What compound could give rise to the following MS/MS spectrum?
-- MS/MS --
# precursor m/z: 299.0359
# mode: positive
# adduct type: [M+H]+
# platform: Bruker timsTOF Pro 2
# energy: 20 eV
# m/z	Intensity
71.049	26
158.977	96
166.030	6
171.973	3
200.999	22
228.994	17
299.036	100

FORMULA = C13H12Cl2N2O2
SMILES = Clc1cccc(Cl)c1Cc1noc(C2CCCO2)n1
NAME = 3-[(2,6-dichlorophenyl)methyl]-5-(oxolan-2-yl)-1,2,4-oxadiazole
